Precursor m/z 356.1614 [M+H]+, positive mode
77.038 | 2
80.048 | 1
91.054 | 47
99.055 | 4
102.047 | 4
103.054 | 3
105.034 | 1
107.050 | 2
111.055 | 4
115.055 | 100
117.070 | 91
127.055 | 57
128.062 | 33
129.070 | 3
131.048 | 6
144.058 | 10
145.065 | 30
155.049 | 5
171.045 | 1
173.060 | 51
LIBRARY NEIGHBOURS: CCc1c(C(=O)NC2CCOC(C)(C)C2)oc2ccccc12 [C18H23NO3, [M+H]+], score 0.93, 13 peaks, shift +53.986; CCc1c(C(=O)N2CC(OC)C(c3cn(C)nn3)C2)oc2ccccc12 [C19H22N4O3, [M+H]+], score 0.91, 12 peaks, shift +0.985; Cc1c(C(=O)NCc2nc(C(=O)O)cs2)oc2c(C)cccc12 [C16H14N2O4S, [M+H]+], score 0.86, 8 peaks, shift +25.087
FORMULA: C19H21N3O4
NAME: 3-ethyl-N-[(3S,4S)-4-[(1-methyl-1H-pyrazol-4-yl)oxy]oxolan-3-yl]-1-benzofuran-2-carboxamide
SMILES: CCc1c(C(=O)NC2COCC2Oc2cnn(C)c2)oc2ccccc12
INSTRUMENT: Bruker timsTOF Pro 2
COLLISION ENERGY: 60 eV
CCS: 184.2
